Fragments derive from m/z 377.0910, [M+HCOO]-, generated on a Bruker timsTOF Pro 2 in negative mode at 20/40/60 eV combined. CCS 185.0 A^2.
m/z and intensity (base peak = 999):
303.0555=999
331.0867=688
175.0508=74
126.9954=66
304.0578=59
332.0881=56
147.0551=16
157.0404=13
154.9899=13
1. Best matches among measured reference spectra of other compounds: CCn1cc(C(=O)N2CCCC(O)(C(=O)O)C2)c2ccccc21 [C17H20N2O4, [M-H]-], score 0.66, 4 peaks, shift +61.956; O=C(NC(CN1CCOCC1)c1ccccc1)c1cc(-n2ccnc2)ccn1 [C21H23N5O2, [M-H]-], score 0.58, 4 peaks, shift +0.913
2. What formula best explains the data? C17H17ClN2O3
3. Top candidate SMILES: CCOc1cc(Cl)ccc1C(=O)NCc1cccc(C(N)=O)c1
4. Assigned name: N-[(3-carbamoylphenyl)methyl]-4-chloro-2-ethoxybenzamide
